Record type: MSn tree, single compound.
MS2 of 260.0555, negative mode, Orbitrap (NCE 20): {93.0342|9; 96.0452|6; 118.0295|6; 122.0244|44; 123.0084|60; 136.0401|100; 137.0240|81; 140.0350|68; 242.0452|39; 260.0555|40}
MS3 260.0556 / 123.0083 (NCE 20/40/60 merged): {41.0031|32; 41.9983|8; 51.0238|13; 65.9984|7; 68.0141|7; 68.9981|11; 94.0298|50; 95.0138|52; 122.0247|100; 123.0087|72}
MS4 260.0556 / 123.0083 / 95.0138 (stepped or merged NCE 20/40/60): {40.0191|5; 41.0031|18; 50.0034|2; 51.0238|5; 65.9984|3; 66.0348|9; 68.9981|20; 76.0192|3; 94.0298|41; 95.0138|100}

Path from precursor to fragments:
C13H10NO5-, minus C7H7NO2 gives C6H3O3-, minus CO gives C5H3O2-
1. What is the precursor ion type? [M-H]-
2. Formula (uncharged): C13H11NO5
3. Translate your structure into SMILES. C12OC1C(O)C(NC(=O)c1ccccc1O)=CC2=O
4. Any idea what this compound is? (+)-DHMEQ
